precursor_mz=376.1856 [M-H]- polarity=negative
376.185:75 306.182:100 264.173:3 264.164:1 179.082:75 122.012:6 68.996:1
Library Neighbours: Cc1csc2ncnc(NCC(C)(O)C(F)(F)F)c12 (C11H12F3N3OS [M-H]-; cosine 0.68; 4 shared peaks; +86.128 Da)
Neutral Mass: 377.1926
Formula: C17H26F3N3O3
Precursor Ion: C17H25F3N3O3-
Groups: amide, alcohol, piperidine, pyrazole, trifluoromethyl
Smiles: C1CC(C(C)(O)C(F)(F)F)CCN1C(=O)Cc1cc(=O)n(CC(C)C)[nH]1
Instrument: Bruker timsTOF Pro 2
Collision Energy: 20/40/60 eV combined
Ccs: 189.0
